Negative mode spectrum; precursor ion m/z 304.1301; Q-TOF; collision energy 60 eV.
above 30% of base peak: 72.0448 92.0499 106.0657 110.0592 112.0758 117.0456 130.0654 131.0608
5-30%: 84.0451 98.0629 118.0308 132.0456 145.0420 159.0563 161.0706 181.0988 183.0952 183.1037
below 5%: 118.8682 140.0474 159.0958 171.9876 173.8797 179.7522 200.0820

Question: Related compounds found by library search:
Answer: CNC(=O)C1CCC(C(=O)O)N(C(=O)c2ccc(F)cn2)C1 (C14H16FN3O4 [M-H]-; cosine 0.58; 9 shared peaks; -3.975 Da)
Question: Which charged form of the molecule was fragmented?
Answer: [M-H]-
Question: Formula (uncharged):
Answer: C15H19N3O4
Question: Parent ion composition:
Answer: C15H18N3O4-
Question: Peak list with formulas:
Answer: 131.0608 C8H7N2-, 112.0758 C6H10NO-, 92.0499 C6H6N-
Question: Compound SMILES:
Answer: C1(C(=O)NC)CCC(C(=O)O)N(C(=O)c2ncccc2C)C1
